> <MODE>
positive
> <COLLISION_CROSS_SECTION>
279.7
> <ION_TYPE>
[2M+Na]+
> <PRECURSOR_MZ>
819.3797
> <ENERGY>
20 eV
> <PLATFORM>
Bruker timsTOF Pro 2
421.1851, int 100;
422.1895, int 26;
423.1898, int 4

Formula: C21H26N4O4
Precursor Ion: C42H52N8NaO8+
